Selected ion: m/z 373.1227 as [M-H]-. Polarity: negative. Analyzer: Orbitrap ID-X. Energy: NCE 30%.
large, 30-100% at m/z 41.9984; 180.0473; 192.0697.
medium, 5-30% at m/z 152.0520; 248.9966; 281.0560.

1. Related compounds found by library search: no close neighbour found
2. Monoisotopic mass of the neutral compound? 374.1303
3. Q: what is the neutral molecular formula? C17H16F2N6O2
4. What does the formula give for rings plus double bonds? 12
5. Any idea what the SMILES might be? Cc1nnnn1-c1cc(NC(=O)NCC(O)c2ccc(F)cc2)ccc1F
